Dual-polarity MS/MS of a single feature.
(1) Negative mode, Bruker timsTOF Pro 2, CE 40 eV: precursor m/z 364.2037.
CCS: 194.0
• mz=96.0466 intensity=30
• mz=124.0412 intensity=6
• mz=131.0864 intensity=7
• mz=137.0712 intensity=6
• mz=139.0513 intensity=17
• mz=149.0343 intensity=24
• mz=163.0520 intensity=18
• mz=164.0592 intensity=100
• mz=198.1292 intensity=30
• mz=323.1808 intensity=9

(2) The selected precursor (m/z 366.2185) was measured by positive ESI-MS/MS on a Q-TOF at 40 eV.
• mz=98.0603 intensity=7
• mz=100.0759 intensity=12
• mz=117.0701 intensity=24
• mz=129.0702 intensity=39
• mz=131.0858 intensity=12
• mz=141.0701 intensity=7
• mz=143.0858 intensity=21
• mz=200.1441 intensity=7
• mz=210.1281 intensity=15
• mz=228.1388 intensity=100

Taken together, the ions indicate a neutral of 365.2110 from 364.2037 as [M-H]-, 365.2112 from 366.2185 as [M+H]+.
Formula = C22H27N3O2
Fragments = from the [M+H]+ precursor, 228.1388 C15H18NO+; 210.1281 C15H16N+; 143.0858 C11H11+; 129.0702 C10H9+; 117.0701 C9H9+
Smiles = Cc1noc(C2CC2)c1NC(=O)N1CCCC1C1CCCc2ccccc21
Name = N-(5-cyclopropyl-3-methyl-1,2-oxazol-4-yl)-2-(1,2,3,4-tetrahydronaphthalen-1-yl)pyrrolidine-1-carboxamide
